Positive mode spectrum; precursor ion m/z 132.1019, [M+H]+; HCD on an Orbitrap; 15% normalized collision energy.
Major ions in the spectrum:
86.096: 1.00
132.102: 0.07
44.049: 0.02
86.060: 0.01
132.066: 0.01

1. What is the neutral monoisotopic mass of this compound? 131.0946
2. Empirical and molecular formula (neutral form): C6H13NO2
3. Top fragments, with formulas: 86.096 C5H12N+
4. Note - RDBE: 1
5. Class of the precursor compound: Organic acids and derivatives > Carboxylic acids and derivatives > Amino acids, peptides, and analogues
6. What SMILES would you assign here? C(N)(CC(C)C)C(=O)O
7. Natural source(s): Caenorhabditis elegans, Homo sapiens, Saccharomyces cerevisiae and others
